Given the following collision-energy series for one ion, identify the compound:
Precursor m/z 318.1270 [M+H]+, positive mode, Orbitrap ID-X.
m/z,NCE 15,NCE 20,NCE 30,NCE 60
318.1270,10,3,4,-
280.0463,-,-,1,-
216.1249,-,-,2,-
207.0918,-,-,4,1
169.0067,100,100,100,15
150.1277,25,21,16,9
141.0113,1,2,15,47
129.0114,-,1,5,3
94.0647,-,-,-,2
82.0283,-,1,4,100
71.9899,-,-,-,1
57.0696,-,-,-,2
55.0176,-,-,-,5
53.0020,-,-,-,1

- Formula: C16H19N3O2S
- Proposed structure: CC(C)(C)c1ccc(NC(=O)CSc2nccc(=O)[nH]2)cc1
- Title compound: N-(4-tert-butylphenyl)-2-[(6-oxo-1,6-dihydro-2-pyrimidinyl)sulfanyl]acetamide
